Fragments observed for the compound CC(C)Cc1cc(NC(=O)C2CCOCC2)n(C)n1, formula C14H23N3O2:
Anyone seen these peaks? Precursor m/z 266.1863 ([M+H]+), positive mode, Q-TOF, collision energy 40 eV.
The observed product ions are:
tall [>30%]: [98.0718, 154.1349]
medium [5-30%]: [111.0795]
short [<5%]: [67.0546, 85.0650, 266.1868]
